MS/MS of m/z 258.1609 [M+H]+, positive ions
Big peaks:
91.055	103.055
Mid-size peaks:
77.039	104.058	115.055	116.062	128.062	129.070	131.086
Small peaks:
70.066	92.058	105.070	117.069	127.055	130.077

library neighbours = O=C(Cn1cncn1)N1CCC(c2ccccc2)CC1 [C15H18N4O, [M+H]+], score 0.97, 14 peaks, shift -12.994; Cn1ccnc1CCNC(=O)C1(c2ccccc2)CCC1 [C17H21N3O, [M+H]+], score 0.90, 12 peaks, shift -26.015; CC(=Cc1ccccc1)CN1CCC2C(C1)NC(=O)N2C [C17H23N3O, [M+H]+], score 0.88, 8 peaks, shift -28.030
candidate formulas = C12H20FN3O2 (-1.3 ppm), C15H19N3O (+3.2 ppm), C14H24ClNO (-4.0 ppm), C8H16FN9 (+9.2 ppm); 9 CHNOPSFCl formulas within 10 ppm
formula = C15H19N3O
precursor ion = C15H20N3O+
fragments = 116.062 C9H8+, 103.055 C8H7+, 91.055 C7H7+
smiles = Cc1nnc(CN2CCC(c3ccccc3)CC2)o1
instrument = Bruker timsTOF Pro 2
collision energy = 60 eV
ccs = 165.1
